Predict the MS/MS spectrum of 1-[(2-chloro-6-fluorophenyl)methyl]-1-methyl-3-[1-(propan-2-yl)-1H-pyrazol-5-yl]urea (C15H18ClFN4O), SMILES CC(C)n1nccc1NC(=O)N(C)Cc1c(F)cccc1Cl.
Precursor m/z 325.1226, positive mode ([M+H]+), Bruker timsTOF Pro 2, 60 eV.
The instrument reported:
productMz: 82.0401; relInt: 7
productMz: 107.0295; relInt: 12
productMz: 108.0369; relInt: 7
productMz: 110.0351; relInt: 30
productMz: 116.9904; relInt: 3
productMz: 143.0064; relInt: 100
